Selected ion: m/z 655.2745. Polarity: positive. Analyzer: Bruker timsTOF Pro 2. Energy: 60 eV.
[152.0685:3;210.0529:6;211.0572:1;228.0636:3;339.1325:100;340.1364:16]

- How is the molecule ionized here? [2M+Na]+
- Which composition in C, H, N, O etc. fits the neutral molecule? C17H20N2O4
- Elemental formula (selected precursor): C34H40N4NaO8+
- Peak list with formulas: 339.1325 C17H20N2NaO4+; 228.0636 C11H11NNaO3+; 210.0529 C11H9NNaO2+
- Structure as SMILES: O=C(O)C1CCCN(C(=O)CN2C(=O)CCc3ccccc32)C1
